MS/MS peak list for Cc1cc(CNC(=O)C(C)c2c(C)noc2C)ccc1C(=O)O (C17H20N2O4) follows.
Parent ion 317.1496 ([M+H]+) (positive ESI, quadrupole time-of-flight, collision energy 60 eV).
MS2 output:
<m_z>77.0389 82.0654 91.0543 103.0549 121.0655 124.0768 149.0604 157.0890</m_z>
<i>43 48 24 23 100 12 14 10</i>
<annotation>"C6H5+" "C5H8N+" "C7H7+" "C8H7+" "C8H9O+" "C7H10NO+" "C9H9O2+" "C11H11N+"</annotation>
Collision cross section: 162.0
